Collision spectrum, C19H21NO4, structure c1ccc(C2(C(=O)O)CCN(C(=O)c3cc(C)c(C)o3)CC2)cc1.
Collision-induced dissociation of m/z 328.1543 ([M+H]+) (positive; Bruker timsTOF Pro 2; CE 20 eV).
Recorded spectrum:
123.0449 32 C7H7O2+
152.0715 6 C8H10NO2+
160.1127 8 C11H14N+
282.1500 72 C18H20NO2+
328.1557 100 C19H22NO4+
CCS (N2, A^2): 181.3
